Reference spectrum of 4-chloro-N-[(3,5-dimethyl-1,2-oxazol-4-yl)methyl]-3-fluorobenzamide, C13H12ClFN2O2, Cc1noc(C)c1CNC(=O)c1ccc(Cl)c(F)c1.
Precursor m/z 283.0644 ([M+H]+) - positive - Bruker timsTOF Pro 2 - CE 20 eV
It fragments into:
intense, above 30% of base peak: 110.061 283.065. moderate, 5-30%: 98.061 156.986 174.013 241.055. faint, below 5%: 86.061 224.029 254.038.
